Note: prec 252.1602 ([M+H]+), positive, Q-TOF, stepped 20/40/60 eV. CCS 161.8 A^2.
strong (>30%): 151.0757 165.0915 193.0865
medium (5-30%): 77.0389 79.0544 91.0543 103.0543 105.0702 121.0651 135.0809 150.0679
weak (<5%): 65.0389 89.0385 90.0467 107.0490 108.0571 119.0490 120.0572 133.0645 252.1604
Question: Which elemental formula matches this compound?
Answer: C14H21NO3
Question: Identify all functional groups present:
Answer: amide, methoxy, benzene ring
Question: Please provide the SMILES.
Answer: COc1cc(CCC(=O)NC(C)C)cc(OC)c1
